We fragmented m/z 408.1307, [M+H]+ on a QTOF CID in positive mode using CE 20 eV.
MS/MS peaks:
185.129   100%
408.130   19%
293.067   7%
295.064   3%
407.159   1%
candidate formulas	C17H21ClF3N3O3 (+2.6 ppm), C15H23ClF5N3S (+3.2 ppm), C11H24F2N5O5PS (+7.5 ppm); 160 CHNOPSFCl formulas within 10 ppm
formula	C17H21ClF3N3O3
smiles	CC(C(=O)Nc1ccc(Cl)c(C(F)(F)F)c1)N(C)CC(=O)N1CCOCC1
